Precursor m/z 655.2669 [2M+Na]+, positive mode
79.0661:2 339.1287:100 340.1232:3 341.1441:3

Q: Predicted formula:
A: C18H18F2N2O
Q: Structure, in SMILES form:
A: CC(Nc1ccc2c(c1)CCCC(=O)N2)c1ccc(F)cc1F
Q: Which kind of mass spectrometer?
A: Bruker timsTOF Pro 2
Q: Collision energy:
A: stepped 20/40 eV
